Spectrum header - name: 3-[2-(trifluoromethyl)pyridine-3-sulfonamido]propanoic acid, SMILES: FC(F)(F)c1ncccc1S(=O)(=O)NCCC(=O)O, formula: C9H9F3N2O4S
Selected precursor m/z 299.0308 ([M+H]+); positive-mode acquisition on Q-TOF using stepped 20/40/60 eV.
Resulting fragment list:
intense (> 30 %): [239.0104 / 219.0043 / 128.0309 / 299.0312]
moderate (5–30 %): [146.0216 / 147.0294 / 127.0232 / 96.0248 / 136.0436 / 78.0338 / 101.0198 / 186.9976 / 103.0293 / 109.0330 / 241.0073]
faint (≤ 5 %): [76.0181 / 281.0221 / 197.0020 / 209.9848 / 116.0374]
Collision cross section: 151.8
